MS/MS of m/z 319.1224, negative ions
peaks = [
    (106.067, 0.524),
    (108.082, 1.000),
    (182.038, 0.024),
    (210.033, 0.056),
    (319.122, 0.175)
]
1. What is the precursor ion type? [M-H]-
2. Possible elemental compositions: C17H21ClN2O2 (+1.6 ppm), C11H22F2O8 (+4.4 ppm), C15H17F5N2 (-4.7 ppm), C18H16N4O2 (+7.3 ppm); 48 CHNOPSFCl formulas within 10 ppm
3. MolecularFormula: C17H21ClN2O2
4. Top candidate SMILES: CCOc1ccc(CNC(=O)C2(C#N)CCCCC2)cc1Cl
5. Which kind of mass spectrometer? Bruker timsTOF Pro 2
6. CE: stepped 20/40/60 eV
7. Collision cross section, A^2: 183.9
